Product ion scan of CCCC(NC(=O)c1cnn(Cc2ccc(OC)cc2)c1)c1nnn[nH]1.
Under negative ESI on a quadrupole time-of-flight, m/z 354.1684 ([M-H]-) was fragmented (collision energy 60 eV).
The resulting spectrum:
over 30%: [95.0625]
5 to 30%: [67.0299 [C3H3N2-] / 120.0444]
up to 5%: [187.0849 / 275.0861]
